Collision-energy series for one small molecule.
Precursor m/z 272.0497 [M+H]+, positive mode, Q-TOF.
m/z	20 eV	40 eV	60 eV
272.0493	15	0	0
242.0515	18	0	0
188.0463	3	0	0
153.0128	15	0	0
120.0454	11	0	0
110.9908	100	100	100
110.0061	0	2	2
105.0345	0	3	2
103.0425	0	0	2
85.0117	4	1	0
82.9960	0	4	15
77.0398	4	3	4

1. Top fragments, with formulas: 110.9908 C5H3OS+, 82.9960 C4H3S+
2. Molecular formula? C13H9N3O2S
3. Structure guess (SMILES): O=C(Nc1nonc1-c1ccccc1)c1cccs1
